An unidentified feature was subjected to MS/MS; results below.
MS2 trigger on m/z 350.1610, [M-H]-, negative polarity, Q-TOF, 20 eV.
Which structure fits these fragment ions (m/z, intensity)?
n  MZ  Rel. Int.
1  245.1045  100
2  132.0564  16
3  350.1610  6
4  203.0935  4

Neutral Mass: 351.1695
Formula: C19H21N5O2
Rdbe: 12
Groups: amide; benzene ring; pyridine; imidazole
Smiles: CC(=O)NC(C)C(=O)Nc1nc2ccccc2n1CCc1ccccn1
Name: 2-acetamido-N-{1-[2-(pyridin-2-yl)ethyl]-1H-1,3-benzodiazol-2-yl}propanamide
